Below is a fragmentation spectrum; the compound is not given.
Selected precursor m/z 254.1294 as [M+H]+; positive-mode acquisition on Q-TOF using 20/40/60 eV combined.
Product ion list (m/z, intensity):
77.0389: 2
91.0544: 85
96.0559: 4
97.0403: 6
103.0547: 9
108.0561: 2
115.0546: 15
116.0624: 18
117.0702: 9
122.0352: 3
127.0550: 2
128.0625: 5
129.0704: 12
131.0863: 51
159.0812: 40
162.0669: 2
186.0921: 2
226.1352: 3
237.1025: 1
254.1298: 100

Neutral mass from [M+H]+: 254.1294 - 1.0073 = 253.1221 Da.
10 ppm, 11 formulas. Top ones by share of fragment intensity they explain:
C12H16FN3O2 -2.1 ppm, 98%
C15H15N3O +2.4 ppm, 100%
C13H20NO2P -4.1 ppm, 91%
C14H20ClNO -4.8 ppm, 64%
C8H12FN9 +8.5 ppm, 79%
Assigned: C15H15N3O; ppm error +2.4; rings + double bonds 10.
Fragment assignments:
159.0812 C11H11O+, loss of C4H5N3
131.0863 C10H11+, loss of C5H5N3O
129.0704 C10H9+, loss of C5H7N3O
116.0624 C9H8+, loss of C6H8N3O
115.0546 C9H7+, loss of C6H9N3O
103.0547 C8H7+, loss of C7H9N3O
91.0544 C7H7+, loss of C8H9N3O; benzyl/tropylium
Suggested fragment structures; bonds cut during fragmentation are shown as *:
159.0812 *C(=O)C1(Cc2ccccc2)CC1
131.0863 *C1(Cc2ccccc2)CC1
129.0704 *C1(Cc2ccccc2)CC1
91.0544 *Cc1ccccc1
ID: O=C(Nc1cnccn1)C1(Cc2ccccc2)CC1  FORMULA: C15H15N3O
